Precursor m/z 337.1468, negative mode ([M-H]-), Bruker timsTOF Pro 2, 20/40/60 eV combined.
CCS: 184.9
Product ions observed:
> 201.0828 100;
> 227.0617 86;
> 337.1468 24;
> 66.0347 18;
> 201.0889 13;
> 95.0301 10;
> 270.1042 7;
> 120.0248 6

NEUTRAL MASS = 338.1543
PRECURSOR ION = C19H18FN4O-
FRAGMENTS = 201.0828 C12H10FN2-, 120.0248 C7H3FN-, 95.0301 C6H4F-, 66.0347 C4H4N-
FORMULA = C19H19FN4O
RDBE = 12
GROUPS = urea; benzene ring; pyridine; aryl fluoride
SMILES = O=C(NCCn1cccc1)NC(c1ccc(F)cc1)c1ccccn1
